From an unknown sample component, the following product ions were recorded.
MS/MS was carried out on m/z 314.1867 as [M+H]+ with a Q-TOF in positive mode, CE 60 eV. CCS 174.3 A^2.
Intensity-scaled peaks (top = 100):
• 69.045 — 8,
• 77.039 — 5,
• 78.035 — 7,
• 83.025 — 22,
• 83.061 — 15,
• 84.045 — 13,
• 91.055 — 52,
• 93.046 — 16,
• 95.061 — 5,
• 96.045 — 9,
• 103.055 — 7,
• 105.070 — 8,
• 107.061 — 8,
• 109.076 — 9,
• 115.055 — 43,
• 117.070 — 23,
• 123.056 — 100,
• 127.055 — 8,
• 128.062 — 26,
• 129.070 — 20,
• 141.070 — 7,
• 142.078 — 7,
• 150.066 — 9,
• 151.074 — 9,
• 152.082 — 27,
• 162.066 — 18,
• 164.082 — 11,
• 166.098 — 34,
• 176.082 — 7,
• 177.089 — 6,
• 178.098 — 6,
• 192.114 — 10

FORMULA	C18H23N3O2
SMILES	COc1cc(C)nc(N2CCC(c3ccccc3)C(CO)C2)n1
